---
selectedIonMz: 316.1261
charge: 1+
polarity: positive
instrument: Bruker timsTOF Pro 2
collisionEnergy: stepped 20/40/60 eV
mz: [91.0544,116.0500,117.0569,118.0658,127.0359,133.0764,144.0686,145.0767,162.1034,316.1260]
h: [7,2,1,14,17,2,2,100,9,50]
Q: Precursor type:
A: [M+H]+
Q: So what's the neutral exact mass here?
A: 315.1183
Q: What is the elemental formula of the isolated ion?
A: C17H16F2N3O+
Q: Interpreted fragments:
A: 127.0359 C7H5F2+, 91.0544 C7H7+
Q: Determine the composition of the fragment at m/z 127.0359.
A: C7H5F2+
Q: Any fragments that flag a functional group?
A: 91.0544 = benzyl/tropylium
Q: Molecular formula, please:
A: C17H15F2N3O
Q: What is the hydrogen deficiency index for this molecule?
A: 11
Q: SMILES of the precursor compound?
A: c1(C)ccc2[nH]c(CNC(=O)Cc3c(F)cccc3F)nc2c1
